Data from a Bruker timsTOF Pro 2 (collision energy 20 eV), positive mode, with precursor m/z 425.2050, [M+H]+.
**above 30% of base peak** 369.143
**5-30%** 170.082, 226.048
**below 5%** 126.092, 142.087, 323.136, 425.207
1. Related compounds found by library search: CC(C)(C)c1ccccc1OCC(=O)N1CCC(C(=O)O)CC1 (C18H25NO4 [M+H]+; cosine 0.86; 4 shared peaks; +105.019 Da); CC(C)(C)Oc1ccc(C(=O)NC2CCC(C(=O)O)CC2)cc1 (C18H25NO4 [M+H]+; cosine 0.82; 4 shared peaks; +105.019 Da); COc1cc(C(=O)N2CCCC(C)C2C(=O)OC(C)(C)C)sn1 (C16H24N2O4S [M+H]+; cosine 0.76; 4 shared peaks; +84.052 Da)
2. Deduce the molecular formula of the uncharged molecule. C22H27F3N2O3
3. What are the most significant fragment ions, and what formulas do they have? 369.143 C18H20F3N2O3+; 226.048 C11H7F3NO+; 170.082 C8H12NO3+
4. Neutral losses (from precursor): C4H8 (butene) to 369.143
5. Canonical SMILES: Cn1c(C(=O)N2CCC(C)(C(=O)OC(C)(C)C)CC2)cc2cc(C(F)(F)F)ccc21
